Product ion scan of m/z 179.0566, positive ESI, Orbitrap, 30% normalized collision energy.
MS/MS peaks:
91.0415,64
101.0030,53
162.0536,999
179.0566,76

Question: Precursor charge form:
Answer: [M+H]+
Question: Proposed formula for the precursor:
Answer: C7H7N4O2+
Question: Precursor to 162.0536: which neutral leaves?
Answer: HO
Question: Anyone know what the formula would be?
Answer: C7H6N4O2
Question: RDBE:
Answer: 7
Question: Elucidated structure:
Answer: Nc1n[n+]([O-])c2ccccc2[n+]1[O-]
Question: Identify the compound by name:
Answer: Tirapazamine
